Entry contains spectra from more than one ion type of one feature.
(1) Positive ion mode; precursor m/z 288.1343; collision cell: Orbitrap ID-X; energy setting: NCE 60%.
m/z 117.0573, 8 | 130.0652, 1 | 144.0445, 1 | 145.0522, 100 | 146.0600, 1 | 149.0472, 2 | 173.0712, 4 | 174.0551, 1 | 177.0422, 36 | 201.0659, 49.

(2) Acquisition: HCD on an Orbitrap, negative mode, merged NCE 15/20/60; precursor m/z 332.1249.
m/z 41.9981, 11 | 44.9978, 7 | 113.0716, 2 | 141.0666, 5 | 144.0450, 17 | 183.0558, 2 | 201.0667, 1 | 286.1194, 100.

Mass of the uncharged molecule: 287.1270 from 288.1343 as [M+H]+; 287.1267 from 332.1249 as [M+HCOO]-.
So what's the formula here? C15H17N3O3. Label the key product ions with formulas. from the [M+H]+ precursor, 201.0659 C11H9N2O2+, 173.0712 C10H9N2O+, 145.0522 C9H7NO+, 117.0573 C8H7N+. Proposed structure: CC(C)NC(=O)CNC(=O)c1ccnc(-c2ccco2)c1.
